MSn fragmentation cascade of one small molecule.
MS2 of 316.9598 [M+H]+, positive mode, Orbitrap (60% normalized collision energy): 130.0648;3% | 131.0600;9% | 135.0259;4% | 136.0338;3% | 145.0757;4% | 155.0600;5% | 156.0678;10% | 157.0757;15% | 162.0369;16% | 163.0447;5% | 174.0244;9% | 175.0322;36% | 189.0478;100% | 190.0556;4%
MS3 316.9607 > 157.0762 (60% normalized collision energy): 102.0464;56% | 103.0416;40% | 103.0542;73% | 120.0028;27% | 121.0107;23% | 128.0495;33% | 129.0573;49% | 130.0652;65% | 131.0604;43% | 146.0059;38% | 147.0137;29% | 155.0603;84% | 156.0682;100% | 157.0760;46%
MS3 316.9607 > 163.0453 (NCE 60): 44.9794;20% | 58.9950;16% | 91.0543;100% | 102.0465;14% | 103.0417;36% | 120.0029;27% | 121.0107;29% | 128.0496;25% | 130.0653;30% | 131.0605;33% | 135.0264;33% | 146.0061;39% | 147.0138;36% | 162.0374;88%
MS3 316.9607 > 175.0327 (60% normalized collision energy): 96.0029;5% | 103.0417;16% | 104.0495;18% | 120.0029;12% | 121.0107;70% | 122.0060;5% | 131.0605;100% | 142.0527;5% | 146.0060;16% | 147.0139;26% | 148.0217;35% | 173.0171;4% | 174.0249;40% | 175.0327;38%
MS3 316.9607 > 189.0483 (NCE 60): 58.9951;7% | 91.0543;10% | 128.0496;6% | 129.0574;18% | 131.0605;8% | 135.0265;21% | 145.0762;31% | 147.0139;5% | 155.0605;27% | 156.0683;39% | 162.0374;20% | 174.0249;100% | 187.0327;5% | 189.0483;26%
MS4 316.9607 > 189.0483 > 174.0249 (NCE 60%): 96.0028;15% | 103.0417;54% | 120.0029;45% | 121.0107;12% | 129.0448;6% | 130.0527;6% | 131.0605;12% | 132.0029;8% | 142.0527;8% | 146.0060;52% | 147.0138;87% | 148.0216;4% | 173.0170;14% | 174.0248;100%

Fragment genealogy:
C10H10IN2S+ -(CH3I)-> C9H7N2S+
C10H10IN2S+ -(HI)-> C10H9N2S+ -(CH3)-> C9H6N2S+
Formula	C10H9IN2S
Smiles	Cc1sc(C)c(-c2ccncn2)c1I
Name	4-(4-iodo-2,5-dimethyl-3-thienyl)pyrimidine
